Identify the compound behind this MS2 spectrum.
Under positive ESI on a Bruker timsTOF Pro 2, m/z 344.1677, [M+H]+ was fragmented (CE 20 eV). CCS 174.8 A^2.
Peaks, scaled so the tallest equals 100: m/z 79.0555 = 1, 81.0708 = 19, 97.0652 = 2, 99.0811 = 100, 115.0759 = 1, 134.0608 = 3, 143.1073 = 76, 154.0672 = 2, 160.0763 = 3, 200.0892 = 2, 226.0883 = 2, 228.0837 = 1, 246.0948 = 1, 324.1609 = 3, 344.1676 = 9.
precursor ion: C17H24F2NO4+
formula: C17H23F2NO4
groups: amide; benzene ring
smiles: Cc1cccc(OC(F)F)c1NC(=O)C(C)OCC1CCCCO1
